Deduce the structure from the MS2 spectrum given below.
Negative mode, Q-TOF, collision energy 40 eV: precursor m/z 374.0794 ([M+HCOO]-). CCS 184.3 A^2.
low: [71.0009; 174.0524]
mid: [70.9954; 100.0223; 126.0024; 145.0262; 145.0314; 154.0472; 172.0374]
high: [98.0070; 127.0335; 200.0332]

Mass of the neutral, [M+HCOO]- basis: 374.0794 - 44.9982 = 329.0812 Da
Mass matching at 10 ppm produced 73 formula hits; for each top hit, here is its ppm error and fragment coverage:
C14H14F3N3OS +0.7 ppm, 100%
C12H11N9OS +1.4 ppm, 100%
C13H13F2N3O5 -3.4 ppm, 100%
Fragment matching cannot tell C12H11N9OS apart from C14H14F3N3OS; the correct formula is C14H14F3N3OS (+0.7 ppm, RDBE 8).
Main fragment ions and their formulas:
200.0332 C9H5F3NO-, loss of C6H10N2O2S
172.0374 C8H5F3N-, loss of C7H10N2O3S
145.0262 C7H4F3-, loss of C8H11N3O3S
127.0335 C5H7N2S-, loss of C10H8F3NO3
126.0024 C5H4NOS-, loss of C10H11F3N2O2
100.0223 C4H6NS-, loss of C11H9F3N2O3
98.0070 C4H4NS-, loss of C11H11F3N2O3
Annotated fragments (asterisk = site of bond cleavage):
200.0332 *C(=O)NCc1cccc(C(F)(F)F)c1
172.0374 *NCc1cccc(C(F)(F)F)c1
145.0262 *c1cccc(C(F)(F)F)c1
127.0335 *NCc1scnc1C
This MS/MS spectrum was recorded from Cc1ncsc1CNC(=O)NCc1cccc(C(F)(F)F)c1, which has the formula C14H14F3N3OS.
